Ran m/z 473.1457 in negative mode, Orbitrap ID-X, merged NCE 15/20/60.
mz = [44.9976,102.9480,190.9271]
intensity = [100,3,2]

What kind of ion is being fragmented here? [M+HCOO]-. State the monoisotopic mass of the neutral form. 428.1485. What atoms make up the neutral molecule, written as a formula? C24H20N4O4. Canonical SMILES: O=C1C2C3C=CC(C2C(=O)N1Cc1cccnc1)C1C(=O)N(Cc2cccnc2)C(=O)C31.
